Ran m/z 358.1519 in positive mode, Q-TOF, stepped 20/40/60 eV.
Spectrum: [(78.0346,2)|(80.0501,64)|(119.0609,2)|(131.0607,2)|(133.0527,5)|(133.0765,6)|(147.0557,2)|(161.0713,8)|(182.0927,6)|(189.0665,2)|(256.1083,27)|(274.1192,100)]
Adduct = [M+H]+
Formula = C17H19N5O4
Groups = amide, lactam, alcohol, tertiary amine, benzene ring, pyrrolidine
Smiles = Cc1noc(C2CC(O)CN2CC(=O)N2CC(=O)Nc3ccccc32)n1
